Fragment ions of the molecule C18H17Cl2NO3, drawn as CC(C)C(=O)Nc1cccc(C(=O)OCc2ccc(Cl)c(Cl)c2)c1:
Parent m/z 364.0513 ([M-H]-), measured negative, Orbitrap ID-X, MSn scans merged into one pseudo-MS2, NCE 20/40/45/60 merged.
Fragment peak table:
Masse 41.9984 Int. 54
Masse 92.0505 Int. 55
Masse 94.0299 Int. 100
Masse 118.0298 Int. 22
Masse 122.0246 Int. 39
Masse 161.0842 Int. 38
Masse 190.0871 Int. 41
Masse 364.0508 Int. 68
